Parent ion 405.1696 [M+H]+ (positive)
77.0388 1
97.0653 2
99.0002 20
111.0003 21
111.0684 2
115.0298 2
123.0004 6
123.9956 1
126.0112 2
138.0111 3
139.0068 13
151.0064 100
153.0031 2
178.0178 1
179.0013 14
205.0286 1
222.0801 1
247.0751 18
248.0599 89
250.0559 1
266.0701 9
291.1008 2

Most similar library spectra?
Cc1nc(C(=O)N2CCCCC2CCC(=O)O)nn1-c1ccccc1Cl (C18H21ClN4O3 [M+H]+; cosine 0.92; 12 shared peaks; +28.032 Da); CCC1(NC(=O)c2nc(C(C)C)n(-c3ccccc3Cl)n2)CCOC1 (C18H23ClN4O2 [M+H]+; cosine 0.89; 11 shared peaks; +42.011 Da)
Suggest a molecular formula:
C20H25ClN4O3
Ion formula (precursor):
C20H26ClN4O3+
From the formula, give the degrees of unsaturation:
10
Write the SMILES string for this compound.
CC(C)c1nc(C(=O)N2CCOC3(CCOCC3)C2)nn1-c1ccccc1Cl
Which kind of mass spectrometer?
Bruker timsTOF Pro 2
Collision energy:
60 eV
Collision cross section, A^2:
196.9
